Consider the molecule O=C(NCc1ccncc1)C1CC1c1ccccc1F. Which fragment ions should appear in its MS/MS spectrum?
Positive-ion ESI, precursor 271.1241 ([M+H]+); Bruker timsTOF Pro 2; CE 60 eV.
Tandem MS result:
medium [5-30%]: m/z 92.0495; 135.0606; 107.0605; 99.0229; 83.0292
strong [above 30% of base peak]: m/z 115.0547; 145.0456; 109.0451; 93.0574; 133.0454; 80.0495; 125.0391
Ion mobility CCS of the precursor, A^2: 167.9
